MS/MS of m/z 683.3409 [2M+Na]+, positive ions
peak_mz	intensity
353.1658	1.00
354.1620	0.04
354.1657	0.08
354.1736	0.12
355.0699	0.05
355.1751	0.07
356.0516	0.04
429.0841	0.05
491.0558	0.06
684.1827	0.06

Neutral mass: 330.1755
Empirical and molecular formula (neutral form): C16H24F2N2O3
Can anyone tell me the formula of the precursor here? C32H48F4N4NaO6+
MS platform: Bruker timsTOF Pro 2
Collision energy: 20 eV
CCS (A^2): 240.3
